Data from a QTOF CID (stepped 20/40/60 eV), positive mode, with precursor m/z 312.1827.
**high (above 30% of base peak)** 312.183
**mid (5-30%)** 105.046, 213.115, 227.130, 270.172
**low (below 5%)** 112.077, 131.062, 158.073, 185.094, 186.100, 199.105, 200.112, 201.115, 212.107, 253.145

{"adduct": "[M+H]+", "neutral_mass": "311.1746", "neutral_losses": "C2H2O (ketene) to 270.172", "formula": "C17H21N5O", "smiles": "CCc1cc(N2CCN(C(C)=O)CC2)nc(-c2ccncc2)n1"}
